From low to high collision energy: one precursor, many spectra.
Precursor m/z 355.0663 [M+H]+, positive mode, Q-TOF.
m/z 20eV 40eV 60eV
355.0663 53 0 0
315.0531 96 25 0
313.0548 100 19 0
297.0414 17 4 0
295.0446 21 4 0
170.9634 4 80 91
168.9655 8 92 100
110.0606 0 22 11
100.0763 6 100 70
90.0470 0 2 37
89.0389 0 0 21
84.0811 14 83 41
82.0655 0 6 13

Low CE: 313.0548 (C13H18BrN2O2+) most intense. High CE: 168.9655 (C7H6Br+) most intense.
Question: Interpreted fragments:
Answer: 313.0548 C13H18BrN2O2+; 295.0446 C13H16BrN2O+; 168.9655 C7H6Br+; 110.0606 C6H8NO+; 100.0763 C5H10NO+; 90.0470 C7H6+; 89.0389 C7H5+; 84.0811 C5H10N+
Question: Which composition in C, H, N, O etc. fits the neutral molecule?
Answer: C15H19BrN2O3
Question: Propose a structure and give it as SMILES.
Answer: C(NC(=O)C1(O)CCCN(C(C)=O)C1)c1cccc(Br)c1
